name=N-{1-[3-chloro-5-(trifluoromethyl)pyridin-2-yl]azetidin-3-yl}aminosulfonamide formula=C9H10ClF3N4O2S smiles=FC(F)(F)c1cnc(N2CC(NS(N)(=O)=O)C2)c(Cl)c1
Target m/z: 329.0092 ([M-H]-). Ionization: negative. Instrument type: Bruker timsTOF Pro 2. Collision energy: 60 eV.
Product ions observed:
- +++ >30%: 112.0002,159.0173 [C6H2F3N2-],174.9880 [C6H2ClF2N2-],194.9950 [C6H3ClF3N2-]
- ++ 5-30%: 77.9653 [NO2S-],78.9737,88.0007,94.9930,133.0187,139.0095
- + <5%: 63.9620 [O2S-],64.9701 [HO2S-]
Collision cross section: 159.4
